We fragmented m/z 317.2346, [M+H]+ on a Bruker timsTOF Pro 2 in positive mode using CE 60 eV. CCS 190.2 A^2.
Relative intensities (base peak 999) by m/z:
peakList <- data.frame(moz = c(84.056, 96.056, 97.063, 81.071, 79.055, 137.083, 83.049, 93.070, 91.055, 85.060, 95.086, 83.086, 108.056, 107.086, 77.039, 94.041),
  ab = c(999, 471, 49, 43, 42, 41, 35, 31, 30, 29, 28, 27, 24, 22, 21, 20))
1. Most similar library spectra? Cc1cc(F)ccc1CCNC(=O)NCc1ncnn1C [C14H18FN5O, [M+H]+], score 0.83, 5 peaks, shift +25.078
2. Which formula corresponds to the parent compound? C18H28N4O
3. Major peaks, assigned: 96.056 C4H6N3+; 84.056 C3H6N3+; 81.071 C6H9+
4. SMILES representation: CC(C)(C)C1CCC(CC(=O)Nc2ccn(CCC#N)n2)CC1
